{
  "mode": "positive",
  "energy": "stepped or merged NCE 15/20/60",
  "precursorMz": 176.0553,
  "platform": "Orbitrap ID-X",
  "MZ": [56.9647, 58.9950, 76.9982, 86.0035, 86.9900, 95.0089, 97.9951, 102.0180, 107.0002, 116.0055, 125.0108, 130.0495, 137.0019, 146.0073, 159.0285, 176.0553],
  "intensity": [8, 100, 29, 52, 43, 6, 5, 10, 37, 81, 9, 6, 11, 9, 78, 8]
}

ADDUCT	[M+H-H2O]+
NEUTRAL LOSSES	H3N (ammonia) to 159.0285; CH2O2 (formic acid (or H2O + CO)) to 130.0495
FORMULA	C5H12BNO4S
GROUPS	carboxylic acid, primary amine, thioether
SMILES	C(SCCB(O)O)C(N)C(=O)O
NAME	S-(2-boronoethyl)-L-cysteine
